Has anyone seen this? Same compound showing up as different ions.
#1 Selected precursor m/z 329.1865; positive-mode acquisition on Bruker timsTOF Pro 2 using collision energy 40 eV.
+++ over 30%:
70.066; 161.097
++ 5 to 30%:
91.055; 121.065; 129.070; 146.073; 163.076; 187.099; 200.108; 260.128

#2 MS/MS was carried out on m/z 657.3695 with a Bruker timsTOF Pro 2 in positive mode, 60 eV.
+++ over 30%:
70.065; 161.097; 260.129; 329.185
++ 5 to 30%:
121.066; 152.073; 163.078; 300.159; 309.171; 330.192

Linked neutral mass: 328.1792 from 329.1865 as [M+H]+, 328.1811 from 657.3695 as [2M+H]+
formula	C19H24N2O3
fragments	from the [M+H]+ precursor, 161.097 C11H13O+; 146.073 C10H10O+; 121.065 C8H9O+; 91.055 C7H7+; 70.066 C4H8N+
smiles	COc1cccc(C2CCCN2C(=O)C2CC(=O)N(C3CC3)C2)c1
